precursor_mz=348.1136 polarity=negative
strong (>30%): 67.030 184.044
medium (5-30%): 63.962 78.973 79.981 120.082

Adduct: [M-H]-
Candidate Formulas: C15H19N5O3S (0.0 ppm), C12H17F2N5O5 (+3.2 ppm), C16H20N3O4P (+5.0 ppm); 41 CHNOPSFCl formulas within 5 ppm
Formula: C15H19N5O3S
Precursor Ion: C15H18N5O3S-
Smiles: Cc1ccc(S(=O)(=O)NCc2nnc3n2CCN(C)C3=O)c(C)c1
Instrument: Orbitrap ID-X
Collision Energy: NCE 60%
